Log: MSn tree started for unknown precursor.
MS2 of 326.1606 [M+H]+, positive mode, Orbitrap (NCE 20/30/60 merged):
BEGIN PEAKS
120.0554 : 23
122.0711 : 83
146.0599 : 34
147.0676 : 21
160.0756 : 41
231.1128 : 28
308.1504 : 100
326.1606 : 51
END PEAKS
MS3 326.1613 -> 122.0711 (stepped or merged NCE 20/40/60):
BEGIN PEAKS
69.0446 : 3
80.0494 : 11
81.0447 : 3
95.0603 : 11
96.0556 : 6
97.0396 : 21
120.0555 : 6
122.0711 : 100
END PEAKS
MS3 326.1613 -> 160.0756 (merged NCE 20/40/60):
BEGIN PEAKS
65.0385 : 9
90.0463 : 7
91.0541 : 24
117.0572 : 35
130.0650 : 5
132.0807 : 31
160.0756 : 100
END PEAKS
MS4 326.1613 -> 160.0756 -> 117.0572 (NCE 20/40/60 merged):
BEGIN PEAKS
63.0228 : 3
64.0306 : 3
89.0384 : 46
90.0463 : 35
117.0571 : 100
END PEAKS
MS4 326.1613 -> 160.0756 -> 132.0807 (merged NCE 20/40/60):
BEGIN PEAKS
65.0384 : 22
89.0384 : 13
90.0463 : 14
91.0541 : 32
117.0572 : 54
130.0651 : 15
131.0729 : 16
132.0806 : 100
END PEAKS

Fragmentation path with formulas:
C17H20N5O2+ -(C11H12N2O2)-> C6H8N3+
C17H20N5O2+ -(C7H10N4O)-> C10H10NO+ -(C2H3O)-> C8H7N+
C17H20N5O2+ -(C7H10N4O)-> C10H10NO+ -(CO)-> C9H10N+
- Formula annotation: C17H19N5O2
- SMILES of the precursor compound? Cn1ccc2c(OCC(=O)NCCNc3ncccn3)cccc21
